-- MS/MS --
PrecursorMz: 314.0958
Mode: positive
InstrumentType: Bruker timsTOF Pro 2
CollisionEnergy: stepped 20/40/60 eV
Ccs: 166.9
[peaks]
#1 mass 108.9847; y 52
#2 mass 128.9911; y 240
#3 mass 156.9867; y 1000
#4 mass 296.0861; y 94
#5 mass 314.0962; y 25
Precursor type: [M+H]+. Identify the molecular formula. C15H17ClFNO3. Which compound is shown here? 3-[1-(5-chloro-2-fluorobenzoyl)piperidin-2-yl]propanoic acid. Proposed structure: O=C(O)CCC1CCCCN1C(=O)c1cc(Cl)ccc1F.
